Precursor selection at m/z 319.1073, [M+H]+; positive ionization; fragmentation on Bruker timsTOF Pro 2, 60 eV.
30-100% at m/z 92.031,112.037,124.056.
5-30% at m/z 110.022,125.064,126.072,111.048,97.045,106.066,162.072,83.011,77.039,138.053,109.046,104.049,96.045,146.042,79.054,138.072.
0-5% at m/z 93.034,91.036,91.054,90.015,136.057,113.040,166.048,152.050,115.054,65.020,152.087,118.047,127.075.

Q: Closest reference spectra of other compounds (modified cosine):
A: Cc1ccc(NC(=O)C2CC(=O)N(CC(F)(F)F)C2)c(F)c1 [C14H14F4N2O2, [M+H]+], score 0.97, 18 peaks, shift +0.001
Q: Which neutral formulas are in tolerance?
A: C16H18ClF3O (+0.6 ppm), C15H18F3O2P (+1.2 ppm), C14H14F4N2O2 (+2.8 ppm), C7H11F5N8O (+7.6 ppm); 72 CHNOPSFCl formulas within 10 ppm
Q: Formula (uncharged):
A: C14H14F4N2O2
Q: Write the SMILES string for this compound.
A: Cc1ccc(F)c(NC(=O)C2CC(=O)N(CC(F)(F)F)C2)c1
